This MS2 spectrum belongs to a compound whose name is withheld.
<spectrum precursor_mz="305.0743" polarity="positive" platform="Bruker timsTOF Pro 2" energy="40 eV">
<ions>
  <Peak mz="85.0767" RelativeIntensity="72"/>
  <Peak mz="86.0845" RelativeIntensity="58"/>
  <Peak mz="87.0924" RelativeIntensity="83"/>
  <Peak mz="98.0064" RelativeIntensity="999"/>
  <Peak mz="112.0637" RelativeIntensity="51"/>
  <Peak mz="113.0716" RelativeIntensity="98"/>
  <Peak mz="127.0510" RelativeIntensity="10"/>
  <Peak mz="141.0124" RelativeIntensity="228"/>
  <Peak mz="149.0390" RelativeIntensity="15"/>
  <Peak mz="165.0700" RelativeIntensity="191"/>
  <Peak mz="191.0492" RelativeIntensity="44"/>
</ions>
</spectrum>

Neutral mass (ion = [M+H]+): 305.0743 - 1.0073 = 304.0670 Da.
Accurate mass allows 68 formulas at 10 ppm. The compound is C10H16N4O3S2 (+2.1 ppm, 5 rings plus double bonds).
Top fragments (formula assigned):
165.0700 C5H13N2O2S+, loss of C5H4N2OS
141.0124 C5H5N2OS+, loss of C5H12N2O2S
113.0716 C5H9N2O+, loss of C5H8N2O2S2
98.0064 C4H4NS+, loss of C6H13N3O3S
87.0924 C4H11N2+, loss of C6H6N2O3S2
Fragment-to-structure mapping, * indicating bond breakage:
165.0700 *N1CCN(S(C)(=O)=O)CC1
141.0124 *C(=O)NCc1nccs1
113.0716 *C(=O)N1CCN(*)CC1
98.0064 *Cc1nccs1
Match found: C10H16N4O3S2 / CS(=O)(=O)N1CCN(C(=O)NCc2nccs2)CC1
